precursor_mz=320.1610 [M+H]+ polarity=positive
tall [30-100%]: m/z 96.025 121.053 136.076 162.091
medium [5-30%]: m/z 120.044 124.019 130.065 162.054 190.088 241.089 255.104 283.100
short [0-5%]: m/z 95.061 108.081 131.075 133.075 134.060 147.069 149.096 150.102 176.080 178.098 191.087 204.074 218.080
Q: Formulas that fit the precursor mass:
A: C9H21N9O2S (-0.5 ppm), C16H21N3O4 (+1.6 ppm), C11H21F4N3O3 (+5.7 ppm), C16H24ClF2NO (+7.1 ppm), C11H19F2N7O2 (-9.7 ppm); 30 CHNOPSFCl formulas within 10 ppm
Q: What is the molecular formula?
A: C16H21N3O4
Q: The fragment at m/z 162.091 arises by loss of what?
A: C6H10N2O3
Q: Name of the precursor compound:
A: 2-{[1-(2-methoxyphenyl)-5-oxopyrrolidin-3-yl]formamido}-2-methylpropanamide
Q: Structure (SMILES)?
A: COc1ccccc1N1CC(C(=O)NC(C)(C)C(N)=O)CC1=O
Q: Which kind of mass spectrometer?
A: Bruker timsTOF Pro 2
Q: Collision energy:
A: 40 eV
Q: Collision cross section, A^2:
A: 174.4
